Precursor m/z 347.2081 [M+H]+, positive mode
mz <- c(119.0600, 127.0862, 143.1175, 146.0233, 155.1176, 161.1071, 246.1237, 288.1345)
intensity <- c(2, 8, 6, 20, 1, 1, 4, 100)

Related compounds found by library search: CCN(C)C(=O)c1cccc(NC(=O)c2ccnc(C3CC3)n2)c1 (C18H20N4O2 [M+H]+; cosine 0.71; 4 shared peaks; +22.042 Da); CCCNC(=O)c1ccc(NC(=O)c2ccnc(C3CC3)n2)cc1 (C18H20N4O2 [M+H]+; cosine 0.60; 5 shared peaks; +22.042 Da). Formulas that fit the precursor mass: C18H26N4O3 (+1.0 ppm), C16H28F2N4S (+1.6 ppm), C13H29F3N4OS (-1.7 ppm), C12H27N8O2P (+3.9 ppm), C17H30O7 (+4.8 ppm); 16 CHNOPSFCl formulas within 5 ppm. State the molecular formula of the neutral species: C18H26N4O3. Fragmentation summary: 288.1345 C15H18N3O3+; 246.1237 C13H16N3O2+; 146.0233 C8H4NO2+; 143.1175 C7H15N2O+; 127.0862 C6H11N2O+. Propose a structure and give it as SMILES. O=C(C)N1CCCN(C(=O)Nc2ccc(C(=O)NC(C)C)cc2)CC1. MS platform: Orbitrap ID-X. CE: 20% (normalized).
